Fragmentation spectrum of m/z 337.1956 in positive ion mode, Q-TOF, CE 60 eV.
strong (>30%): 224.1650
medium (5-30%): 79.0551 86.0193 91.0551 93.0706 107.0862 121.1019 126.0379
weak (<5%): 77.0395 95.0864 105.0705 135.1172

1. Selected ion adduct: [M+H]+
2. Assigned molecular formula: C18H28N2O2S
3. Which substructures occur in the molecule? carboxylic acid, tertiary amine, piperidine, thiazole
4. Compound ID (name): 2-{3-[(4,5-dimethyl-1,3-thiazol-2-yl)methyl]-3-azaspiro[5.5]undecan-9-yl}acetic acid
5. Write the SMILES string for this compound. Cc1nc(CN2CCC3(CCC(CC(=O)O)CC3)CC2)sc1C
